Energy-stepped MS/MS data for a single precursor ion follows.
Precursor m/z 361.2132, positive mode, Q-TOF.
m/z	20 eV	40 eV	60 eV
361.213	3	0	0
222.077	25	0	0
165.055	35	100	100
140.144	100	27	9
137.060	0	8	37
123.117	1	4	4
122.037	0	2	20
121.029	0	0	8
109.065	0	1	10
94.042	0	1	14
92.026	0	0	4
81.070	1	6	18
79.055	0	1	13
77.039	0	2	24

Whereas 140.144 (C9H18N+) is the most intense fragment under gentle conditions, 165.055 (C9H9O3+) prevails under harsh ones.
ADDUCT: [M+H]+
FRAGMENTS: 222.077 C11H12NO4+; 165.055 C9H9O3+; 140.144 C9H18N+; 137.060 C8H9O2+; 122.037 C7H6O2+; 109.065 C7H9O+; 94.042 C6H6O+; 81.070 C6H9+
FORMULA: C20H28N2O4
SMILES: COc1ccc(C(=O)NCC(=O)N2CCCC2C2CCCC2)cc1OC
